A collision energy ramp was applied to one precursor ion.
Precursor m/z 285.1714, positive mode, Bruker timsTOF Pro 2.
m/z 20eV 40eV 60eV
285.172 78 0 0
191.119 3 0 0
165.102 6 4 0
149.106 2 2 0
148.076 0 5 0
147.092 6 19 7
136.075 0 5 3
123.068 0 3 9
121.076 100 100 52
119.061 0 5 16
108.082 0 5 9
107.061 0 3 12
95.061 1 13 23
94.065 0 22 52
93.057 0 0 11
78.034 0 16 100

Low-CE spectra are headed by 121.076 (C7H9N2+); high-CE spectra are headed by 78.034 (C5H4N+).
Question: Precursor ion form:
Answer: [M+H]+
Question: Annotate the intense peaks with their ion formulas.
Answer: 147.092 C9H11N2+, 121.076 C7H9N2+, 119.061 C7H7N2+, 107.061 C6H7N2+, 95.061 C5H7N2+, 94.065 C6H8N+, 93.057 C6H7N+, 78.034 C5H4N+
Question: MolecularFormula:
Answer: C16H20N4O
Question: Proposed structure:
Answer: c1cn(C)c(=O)cc1CN1CCN(c2ccccn2)CC1
Question: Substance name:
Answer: 1-methyl-4-{[4-(pyridin-2-yl)piperazin-1-yl]methyl}-1,2-dihydropyridin-2-one
